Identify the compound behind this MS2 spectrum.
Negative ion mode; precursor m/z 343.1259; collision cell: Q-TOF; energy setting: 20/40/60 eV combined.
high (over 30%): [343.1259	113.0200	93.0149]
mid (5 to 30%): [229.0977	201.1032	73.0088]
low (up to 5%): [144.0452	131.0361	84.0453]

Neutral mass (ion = [M-H]-): 343.1259 + 1.0073 = 344.1332 Da.
Mass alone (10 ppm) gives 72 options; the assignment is C19H18F2N2O2, error -1.3 ppm, RDBE 11.
Subformula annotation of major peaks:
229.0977 C13H13N2O2-, loss of C6H4F2
201.1032 C12H13N2O-, loss of C7H4F2O
113.0200 C6H3F2-, loss of C13H14N2O2
93.0149 C6H2F-, loss of C13H15FN2O2
73.0088 C6H-, loss of C13H16F2N2O2
All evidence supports C19H18F2N2O2 with the connectivity C1(=O)CCCN1Cc1ccccc1CNC(=O)c1cccc(F)c1F.
